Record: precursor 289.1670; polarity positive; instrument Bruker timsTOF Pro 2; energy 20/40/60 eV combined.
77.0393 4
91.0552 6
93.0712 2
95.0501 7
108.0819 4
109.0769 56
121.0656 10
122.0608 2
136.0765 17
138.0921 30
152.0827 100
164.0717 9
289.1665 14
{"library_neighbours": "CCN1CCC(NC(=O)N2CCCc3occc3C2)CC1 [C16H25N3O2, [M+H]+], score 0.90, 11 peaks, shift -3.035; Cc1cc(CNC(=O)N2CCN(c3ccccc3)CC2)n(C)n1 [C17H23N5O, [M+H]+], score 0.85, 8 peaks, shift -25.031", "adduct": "[M+H]+", "formula": "C15H20N4O2", "fragments": "152.0827 C7H10N3O+; 138.0921 C8H12NO+; 109.0769 C6H9N2+", "smiles": "C(CNC(=O)N1CCCc2occc2C1)c1ccn(C)n1"}
